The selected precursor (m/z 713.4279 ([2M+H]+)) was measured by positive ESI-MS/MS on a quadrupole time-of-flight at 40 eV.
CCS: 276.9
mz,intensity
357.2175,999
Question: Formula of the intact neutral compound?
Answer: C21H28N2O3
Question: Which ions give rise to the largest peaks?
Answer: 357.2175 C21H29N2O3+
